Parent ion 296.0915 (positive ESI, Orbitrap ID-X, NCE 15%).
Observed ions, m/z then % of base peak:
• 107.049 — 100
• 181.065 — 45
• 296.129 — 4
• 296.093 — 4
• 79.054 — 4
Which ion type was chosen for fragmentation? [M+H-H2O]+. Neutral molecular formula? C17H15NO5. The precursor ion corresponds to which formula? C17H14NO4+. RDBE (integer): 11. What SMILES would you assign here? O=C(NCCC(O)c1ccco1)c1cc(=O)c2ccccc2o1.
